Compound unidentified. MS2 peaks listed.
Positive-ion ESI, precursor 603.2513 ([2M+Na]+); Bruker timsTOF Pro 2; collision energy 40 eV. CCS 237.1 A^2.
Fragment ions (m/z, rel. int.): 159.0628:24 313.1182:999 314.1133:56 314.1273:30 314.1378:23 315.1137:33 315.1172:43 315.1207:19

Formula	C12H22N2O4S
Smiles	CC1CN(C(=O)C2CCCCO2)CCN1S(C)(=O)=O
